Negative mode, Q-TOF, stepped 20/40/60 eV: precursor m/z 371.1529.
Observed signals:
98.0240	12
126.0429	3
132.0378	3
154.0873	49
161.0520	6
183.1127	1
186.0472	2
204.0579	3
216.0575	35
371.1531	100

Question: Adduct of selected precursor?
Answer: [M-H]-
Question: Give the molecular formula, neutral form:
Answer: C19H21FN4O3
Question: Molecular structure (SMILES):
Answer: CC(C)(C)OCc1cc(CNC(=O)c2c[nH]nc2-c2ccc(F)cc2)no1
